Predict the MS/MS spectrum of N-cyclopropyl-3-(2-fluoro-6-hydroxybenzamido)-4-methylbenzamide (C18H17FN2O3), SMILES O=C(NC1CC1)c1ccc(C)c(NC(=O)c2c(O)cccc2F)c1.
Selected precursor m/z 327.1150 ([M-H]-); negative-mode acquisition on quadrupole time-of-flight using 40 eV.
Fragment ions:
| m/z | rel. int. | ion |
|---|---|---|
| 91.020 | 11 |  |
| 111.025 | 100 | C6H4FO- |
| 132.045 | 8 | C8H6NO- |
| 189.103 | 4 | C11H13N2O- |
| 215.083 | 8 |  |
CCS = 180.3
